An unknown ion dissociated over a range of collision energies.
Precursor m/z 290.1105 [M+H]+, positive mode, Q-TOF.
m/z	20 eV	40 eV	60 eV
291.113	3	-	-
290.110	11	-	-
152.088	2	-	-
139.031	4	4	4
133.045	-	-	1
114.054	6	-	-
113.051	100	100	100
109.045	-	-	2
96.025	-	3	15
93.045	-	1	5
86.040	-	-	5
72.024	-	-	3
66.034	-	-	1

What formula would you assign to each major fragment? 113.051 C5H6FN2+, 96.025 C5H3FN+. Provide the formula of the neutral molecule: C15H13F2N3O. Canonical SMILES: C1(c2ccccc2F)CC1NC(=O)Nc1ccncc1F.
